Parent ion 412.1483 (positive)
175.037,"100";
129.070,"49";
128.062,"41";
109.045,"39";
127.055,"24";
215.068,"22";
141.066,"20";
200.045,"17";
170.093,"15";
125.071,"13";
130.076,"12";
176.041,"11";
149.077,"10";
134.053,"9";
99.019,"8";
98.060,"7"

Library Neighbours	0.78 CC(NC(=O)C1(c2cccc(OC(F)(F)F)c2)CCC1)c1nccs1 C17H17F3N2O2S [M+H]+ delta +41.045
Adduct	[M+H]+
Candidate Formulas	C19H20F3N3O4 (+1.1 ppm), C12H23FN7O6P (-5.2 ppm), C15H26ClF4NO5 (-6.2 ppm), C14H27ClFN7S2 (-7.7 ppm), C15H24F3N5OS2 (+8.7 ppm); 156 CHNOPSFCl formulas within 10 ppm
Formula	C19H20F3N3O4
Fragments	215.068 C11H10F3O+; 175.037 C8H6F3O+; 141.066 C6H9N2O2+; 129.070 C10H9+; 127.055 C10H7+
Smiles	c1cc(C2CC(C(=O)N3CCCC4(C3)NC(=O)NC4=O)C2)ccc1OC(F)(F)F
Name	7-{3-[4-(trifluoromethoxy)phenyl]cyclobutanecarbonyl}-1,3,7-triazaspiro[4.5]decane-2,4-dione
Instrument	Bruker timsTOF Pro 2
Collision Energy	60 eV
Ccs	196.9
